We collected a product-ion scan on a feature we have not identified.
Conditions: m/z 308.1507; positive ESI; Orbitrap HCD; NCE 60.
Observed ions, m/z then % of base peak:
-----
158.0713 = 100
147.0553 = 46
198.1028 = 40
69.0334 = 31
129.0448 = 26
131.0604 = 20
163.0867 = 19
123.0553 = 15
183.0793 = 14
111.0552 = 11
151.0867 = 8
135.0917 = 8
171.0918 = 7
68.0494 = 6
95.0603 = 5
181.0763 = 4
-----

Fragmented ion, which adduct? [M+H]+. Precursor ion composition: C17H18N5O+. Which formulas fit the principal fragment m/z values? 198.1028 C12H12N3+; 163.0867 C9H11N2O+; 158.0713 C9H8N3+; 147.0553 C8H7N2O+; 131.0604 C8H7N2+; 129.0448 C8H5N2+; 123.0553 C6H7N2O+; 111.0552 C5H7N2O+. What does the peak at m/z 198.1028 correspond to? C12H12N3+. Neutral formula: C17H17N5O. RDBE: 12. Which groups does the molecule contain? aniline nitrogen, benzene ring. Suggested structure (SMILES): Cc1ccc(=O)n(CC2CN(c3cnc4ccccc4n3)C2)n1.
